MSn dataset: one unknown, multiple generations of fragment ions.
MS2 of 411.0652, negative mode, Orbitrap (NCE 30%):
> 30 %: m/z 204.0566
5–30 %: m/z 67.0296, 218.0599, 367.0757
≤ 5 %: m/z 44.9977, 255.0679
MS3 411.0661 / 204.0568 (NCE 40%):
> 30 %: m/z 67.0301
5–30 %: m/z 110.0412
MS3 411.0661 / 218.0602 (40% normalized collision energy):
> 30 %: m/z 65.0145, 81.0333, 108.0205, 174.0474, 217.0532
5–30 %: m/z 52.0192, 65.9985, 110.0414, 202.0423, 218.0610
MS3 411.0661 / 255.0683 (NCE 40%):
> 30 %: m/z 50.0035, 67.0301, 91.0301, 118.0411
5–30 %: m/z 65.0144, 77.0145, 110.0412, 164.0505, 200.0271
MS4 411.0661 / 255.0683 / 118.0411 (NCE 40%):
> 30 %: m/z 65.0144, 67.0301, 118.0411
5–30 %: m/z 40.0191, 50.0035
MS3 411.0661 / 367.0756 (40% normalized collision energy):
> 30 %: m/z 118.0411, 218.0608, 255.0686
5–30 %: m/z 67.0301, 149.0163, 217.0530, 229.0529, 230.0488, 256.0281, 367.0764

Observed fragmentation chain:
C20H13ClFN4O3-, minus C7H7ClFNO3 gives C13H6N3-
C20H13ClFN4O3-, minus C7H5ClO2 gives C13H8FN4O-, minus C7H4FNO gives C6H4N3-
C20H13ClFN4O3-, minus CO2 gives C19H13ClFN4O-
{"adduct": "[M-H]-", "formula": "C20H14ClFN4O3", "name": "7-(4-CHLOROPHENYL)-3-[(4-FLUOROPHENYL)CARBAMOYL]-4H,7H-PYRAZOLO[1,5-A]PYRIMIDINE-5-CARBOXYLIC ACID", "smiles": "O=C(O)C1=CC(c2ccc(Cl)cc2)n2ncc(C(=O)Nc3ccc(F)cc3)c2N1"}
